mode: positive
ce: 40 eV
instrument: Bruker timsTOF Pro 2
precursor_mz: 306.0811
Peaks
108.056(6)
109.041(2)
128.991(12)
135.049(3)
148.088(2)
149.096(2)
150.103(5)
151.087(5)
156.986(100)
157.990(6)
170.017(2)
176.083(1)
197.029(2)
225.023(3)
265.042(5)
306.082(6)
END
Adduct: [M+H]+
Formula: C15H13ClFN3O
Smiles: O=C(Nc1cnc(CC2CC2)nc1)c1cc(F)ccc1Cl
